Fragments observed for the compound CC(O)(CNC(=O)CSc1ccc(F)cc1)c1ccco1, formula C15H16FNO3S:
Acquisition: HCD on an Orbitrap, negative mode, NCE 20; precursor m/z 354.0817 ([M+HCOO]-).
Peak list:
x=44.9977 y=487; x=72.9747 y=21; x=90.9853 y=64; x=127.0017 y=179; x=166.0502 y=37; x=240.0492 y=237; x=308.0754 y=1000
